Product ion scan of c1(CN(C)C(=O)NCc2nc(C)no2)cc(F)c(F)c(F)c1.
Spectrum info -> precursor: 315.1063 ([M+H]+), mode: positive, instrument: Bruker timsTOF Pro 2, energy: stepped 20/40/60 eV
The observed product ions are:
125.0201 6 C7H3F2+
140.0459 6 C5H6N3O2+
145.0265 100 C7H4F3+
176.0687 3 C8H9F3N+
CCS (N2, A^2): 168.2
